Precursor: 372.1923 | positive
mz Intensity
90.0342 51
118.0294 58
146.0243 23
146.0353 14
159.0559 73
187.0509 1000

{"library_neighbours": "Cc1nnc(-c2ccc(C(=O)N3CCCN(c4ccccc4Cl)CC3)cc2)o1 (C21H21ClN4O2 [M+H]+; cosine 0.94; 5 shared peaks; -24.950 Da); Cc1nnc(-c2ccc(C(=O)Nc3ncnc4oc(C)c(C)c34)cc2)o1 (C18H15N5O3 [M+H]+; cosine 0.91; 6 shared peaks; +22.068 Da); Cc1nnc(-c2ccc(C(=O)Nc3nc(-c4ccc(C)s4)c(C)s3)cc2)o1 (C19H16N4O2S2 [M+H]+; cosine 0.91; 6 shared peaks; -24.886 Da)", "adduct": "[M+H]+", "candidate_formulas": "C20H25N3O4 (+1.4 ppm), C17H32ClF2NOS (-3.0 ppm), C20H26ClN5 (-7.1 ppm); 61 CHNOPSFCl formulas within 10 ppm", "formula": "C20H25N3O4", "fragments": "187.0509 C10H7N2O2+, 159.0559 C9H7N2O+, 118.0294 C7H4NO+, 90.0342 C6H4N+", "smiles": "CCOC(=O)CCC1CCCN(C(=O)c2ccc(-c3nnc(C)o3)cc2)C1", "instrument": "Bruker timsTOF Pro 2", "collision_energy": "40 eV", "ccs": "197.0"}
